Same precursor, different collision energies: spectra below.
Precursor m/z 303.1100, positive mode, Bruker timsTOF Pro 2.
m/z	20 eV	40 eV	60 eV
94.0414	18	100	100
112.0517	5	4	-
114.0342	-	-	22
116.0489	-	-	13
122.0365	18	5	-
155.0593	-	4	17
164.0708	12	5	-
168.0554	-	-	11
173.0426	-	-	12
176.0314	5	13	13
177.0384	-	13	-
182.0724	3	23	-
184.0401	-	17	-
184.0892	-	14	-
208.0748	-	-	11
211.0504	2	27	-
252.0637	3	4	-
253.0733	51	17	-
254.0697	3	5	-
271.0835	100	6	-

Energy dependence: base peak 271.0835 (C13H11N4O3+) at low CE -> 94.0414 (C4H4N3+) at high CE.
- Which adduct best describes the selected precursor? [M+H]+
- Fragment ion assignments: 271.0835 C13H11N4O3+; 253.0733 C13H9N4O2+; 164.0708 C9H10NO2+; 122.0365 C5H4N3O+; 116.0489 C8H6N+; 114.0342 C8H4N+; 94.0414 C4H4N3+
- State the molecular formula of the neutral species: C14H14N4O4
- Predicted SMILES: c1(NC(=O)c2nccnc2N)cc(COC)cc(C(=O)O)c1
